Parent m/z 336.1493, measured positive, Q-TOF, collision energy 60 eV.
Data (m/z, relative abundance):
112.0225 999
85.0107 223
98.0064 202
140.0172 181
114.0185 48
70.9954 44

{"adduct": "[M+H]+", "formula": "C15H21N5O2S", "smiles": "CC(C)c1n[nH]c(C2CN(C(=O)CCc3cscn3)CCO2)n1"}
